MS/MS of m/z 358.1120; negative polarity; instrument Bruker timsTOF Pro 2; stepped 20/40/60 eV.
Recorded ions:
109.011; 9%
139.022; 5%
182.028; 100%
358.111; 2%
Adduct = [M-H]-
Neutral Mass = 359.1191
Precursor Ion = C19H20NO4S-
Formula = C19H21NO4S
Rdbe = 10
Smiles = CCC(CNC(=O)c1cc2c(s1)CCOC2)(C(=O)O)c1ccccc1
Name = 2-phenyl-2-[({4H,6H,7H-thieno[3,2-c]pyran-2-yl}formamido)methyl]butanoic acid
